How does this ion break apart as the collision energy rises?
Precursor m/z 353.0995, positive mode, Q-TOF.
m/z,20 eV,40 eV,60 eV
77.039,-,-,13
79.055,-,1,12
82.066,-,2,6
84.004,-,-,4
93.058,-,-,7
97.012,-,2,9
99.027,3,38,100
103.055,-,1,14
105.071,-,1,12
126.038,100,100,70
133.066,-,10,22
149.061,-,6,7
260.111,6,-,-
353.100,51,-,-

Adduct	[M+H]+
Fragments	133.066 C9H9O+, 126.038 C6H8NS+, 105.071 C8H9+, 103.055 C8H7+, 79.055 C6H7+, 77.039 C6H5+
Formula	C16H20N2O3S2
Name	N-[(5-ethyl-1,3-thiazol-2-yl)methyl]-N,2-dimethyl-2,3-dihydro-1-benzofuran-5-sulfonamide
Smiles	CCc1cnc(CN(C)S(=O)(=O)c2ccc3c(c2)CC(C)O3)s1
